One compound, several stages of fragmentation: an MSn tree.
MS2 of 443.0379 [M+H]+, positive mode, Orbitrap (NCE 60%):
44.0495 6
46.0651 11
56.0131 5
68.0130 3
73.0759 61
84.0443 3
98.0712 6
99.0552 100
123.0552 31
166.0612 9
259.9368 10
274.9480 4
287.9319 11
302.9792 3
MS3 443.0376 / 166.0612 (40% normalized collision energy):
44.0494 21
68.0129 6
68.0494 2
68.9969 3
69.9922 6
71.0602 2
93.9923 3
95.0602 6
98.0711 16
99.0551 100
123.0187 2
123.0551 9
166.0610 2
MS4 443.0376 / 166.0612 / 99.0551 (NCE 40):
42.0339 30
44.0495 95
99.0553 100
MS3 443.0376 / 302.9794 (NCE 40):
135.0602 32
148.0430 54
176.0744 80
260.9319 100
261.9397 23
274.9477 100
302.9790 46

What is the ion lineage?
C16H17FIN4O2+, minus C9H9FIN gives C7H8N3O2+
Q: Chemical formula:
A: C16H16FIN4O2
Q: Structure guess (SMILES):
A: CN(C)C=Nc1cc(=O)n(C2CC2)c(=O)n1-c1ccc(I)cc1F
